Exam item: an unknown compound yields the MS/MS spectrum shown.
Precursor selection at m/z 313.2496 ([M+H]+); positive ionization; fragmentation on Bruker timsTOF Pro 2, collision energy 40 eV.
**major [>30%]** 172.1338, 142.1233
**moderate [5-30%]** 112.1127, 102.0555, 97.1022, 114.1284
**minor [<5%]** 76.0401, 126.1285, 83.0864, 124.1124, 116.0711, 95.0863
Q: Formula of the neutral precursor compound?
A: C17H32N2O3
Q: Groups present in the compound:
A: ester; amide; primary amine; piperidine
Q: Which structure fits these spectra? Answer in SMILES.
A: CC(C)CC(CN)CC(=O)OCC(=O)N1C(C)CCCC1C
